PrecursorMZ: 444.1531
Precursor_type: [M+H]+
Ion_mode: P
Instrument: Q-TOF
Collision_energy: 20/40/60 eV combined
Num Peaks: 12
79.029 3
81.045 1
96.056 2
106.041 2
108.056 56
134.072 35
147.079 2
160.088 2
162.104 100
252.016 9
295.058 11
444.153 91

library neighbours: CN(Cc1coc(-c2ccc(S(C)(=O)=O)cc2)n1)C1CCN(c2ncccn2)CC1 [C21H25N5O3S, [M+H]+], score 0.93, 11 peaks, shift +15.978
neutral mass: 443.1450
formula: C21H25N5O2S2
smiles: CN(Cc1csc(-c2ccc(S(C)(=O)=O)cc2)n1)C1CCN(c2ncccn2)CC1
